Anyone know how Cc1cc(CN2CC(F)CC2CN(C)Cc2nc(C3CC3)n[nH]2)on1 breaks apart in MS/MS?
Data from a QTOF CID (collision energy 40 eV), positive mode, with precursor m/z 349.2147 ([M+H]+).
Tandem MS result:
tall, 30-100%: [96.0451 [C5H6NO+],114.0720 [C6H9FN+],197.1091 [C10H14FN2O+]]
medium, 5-30%: [102.0720 [C5H9FN+],128.0876 [C7H11FN+],169.1142 [C9H14FN2+]]
short, 0-5%: [68.0504 [C4H6N+],108.0813 [C7H10N+],122.0717 [C6H8N3+],156.0824 [C8H11FNO+],183.0934 [C9H12FN2O+],223.1361 [C11H16FN4+]]
